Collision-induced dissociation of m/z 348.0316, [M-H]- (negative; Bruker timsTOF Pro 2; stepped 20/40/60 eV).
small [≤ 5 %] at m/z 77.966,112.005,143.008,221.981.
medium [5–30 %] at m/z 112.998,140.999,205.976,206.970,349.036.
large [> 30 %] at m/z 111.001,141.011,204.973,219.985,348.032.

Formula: C13H16ClNO6S
Rdbe: 6
Groups: carboxylic acid; methoxy; sulfonamide; benzene ring; aryl chloride
Smiles: c1(S(=O)(=O)NC(C(=O)O)C2CCOC2)cc(Cl)ccc1OC
